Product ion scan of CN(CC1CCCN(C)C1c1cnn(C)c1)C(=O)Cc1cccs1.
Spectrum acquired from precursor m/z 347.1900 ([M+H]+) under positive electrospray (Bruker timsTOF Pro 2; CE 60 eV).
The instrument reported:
large [>30%] at m/z 95.061, 97.011, 135.092.
medium [5-30%] at m/z 68.049, 77.039, 79.054, 91.055, 93.045, 93.057, 94.065, 106.066, 107.073, 108.081, 110.097, 118.065, 119.061, 120.068, 149.107.
small [<5%] at m/z 96.081.
Collision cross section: 178.0
